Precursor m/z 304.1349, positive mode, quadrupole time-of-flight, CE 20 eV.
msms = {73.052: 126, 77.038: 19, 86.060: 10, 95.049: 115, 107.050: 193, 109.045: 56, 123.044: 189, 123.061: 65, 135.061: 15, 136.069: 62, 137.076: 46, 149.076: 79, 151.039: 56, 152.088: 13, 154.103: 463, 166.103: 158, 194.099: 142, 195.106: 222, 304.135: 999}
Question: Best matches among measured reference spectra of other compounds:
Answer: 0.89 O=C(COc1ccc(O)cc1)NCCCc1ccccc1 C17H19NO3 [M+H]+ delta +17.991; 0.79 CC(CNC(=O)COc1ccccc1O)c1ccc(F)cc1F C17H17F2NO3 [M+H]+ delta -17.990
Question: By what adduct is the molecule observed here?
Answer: [M+H]+
Question: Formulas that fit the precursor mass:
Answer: C17H18FNO3 (+1.8 ppm), C12H22ClN5S (-2.7 ppm), C7H16F3N7O3 (+3.1 ppm); 35 CHNOPSFCl formulas within 10 ppm
Question: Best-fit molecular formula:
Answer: C17H18FNO3
Question: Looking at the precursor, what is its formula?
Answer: C17H19FNO3+
Question: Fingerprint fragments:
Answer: 109.045 = fluorobenzyl
Question: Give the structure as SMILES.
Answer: C(CCc1cccc(F)c1)NC(=O)COc1ccccc1O
